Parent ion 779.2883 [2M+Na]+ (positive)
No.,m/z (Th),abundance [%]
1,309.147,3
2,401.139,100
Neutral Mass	378.1492
Formula	C21H19FN4O2
Instrument	Bruker timsTOF Pro 2
Collision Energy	20 eV
Ccs	277.8
